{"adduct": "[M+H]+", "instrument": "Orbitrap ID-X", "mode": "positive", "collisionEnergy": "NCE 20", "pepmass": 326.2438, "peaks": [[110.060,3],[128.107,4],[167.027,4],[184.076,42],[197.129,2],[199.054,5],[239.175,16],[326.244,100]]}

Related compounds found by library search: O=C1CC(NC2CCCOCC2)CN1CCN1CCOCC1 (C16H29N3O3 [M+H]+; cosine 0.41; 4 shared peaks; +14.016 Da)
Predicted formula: C17H31N3O3
PRECURSOR_FORMULA: C17H32N3O3+
Which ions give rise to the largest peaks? 239.175 C13H23N2O2+; 128.107 C7H14NO+
Which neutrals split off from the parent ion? C4H9NO (morpholine) to 239.175
What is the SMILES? C1(NC(C)C2(C)CCCO2)CC(=O)N(CCN2CCOCC2)C1
